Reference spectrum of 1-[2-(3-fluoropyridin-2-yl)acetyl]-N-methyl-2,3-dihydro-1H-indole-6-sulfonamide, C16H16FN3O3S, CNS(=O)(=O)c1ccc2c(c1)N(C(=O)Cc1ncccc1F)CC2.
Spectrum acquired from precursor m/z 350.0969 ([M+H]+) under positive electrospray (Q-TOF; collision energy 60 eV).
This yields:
strong (>30%): 110.0407
medium (5-30%): 83.0302 118.0658 90.0347
weak (<5%): 91.0549 117.0580 149.1081 138.0359
